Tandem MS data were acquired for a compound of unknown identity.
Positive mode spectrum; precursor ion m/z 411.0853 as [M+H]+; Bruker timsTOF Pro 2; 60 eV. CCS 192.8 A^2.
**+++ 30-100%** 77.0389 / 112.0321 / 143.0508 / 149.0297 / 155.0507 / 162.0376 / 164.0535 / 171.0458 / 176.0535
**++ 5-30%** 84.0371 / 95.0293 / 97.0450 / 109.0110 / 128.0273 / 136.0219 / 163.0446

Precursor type [M+H]+; M(neutral) = 411.0853 - 1.0073 = 410.0780 Da.
Accurate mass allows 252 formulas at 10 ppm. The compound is C18H19FN2O4S2 (+2.4 ppm, 10 rings plus double bonds).
Reading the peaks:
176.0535 C7H11FNOS+, loss of C11H9NO3S
162.0376 C9H8NS+, loss of C9H12FNO4S
155.0507 C8H8FO2+, loss of C10H12N2O2S2
149.0297 C8H7NS+, loss of C10H13FNO4S
143.0508 C7H8FO2+, loss of C11H12N2O2S2
136.0219 C7H6NS+, loss of C11H14FNO4S
112.0321 C6H5FO+, loss of C12H15N2O3S2
97.0450 C6H6F+, loss of C12H14N2O4S2
77.0389 C6H5+, loss of C12H15FN2O4S2; phenyl
Fragments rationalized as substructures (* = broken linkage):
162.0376 *C(C)c1nc2ccccc2s1
155.0507 *c1cc(OC)c(OC)cc1F
149.0297 *C(*)c1nc2ccccc2s1
136.0219 *c1nc2ccccc2s1
In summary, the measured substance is c1(S(=O)(=O)NCC(C)c2nc3ccccc3s2)cc(OC)c(OC)cc1F, of composition C18H19FN2O4S2.
The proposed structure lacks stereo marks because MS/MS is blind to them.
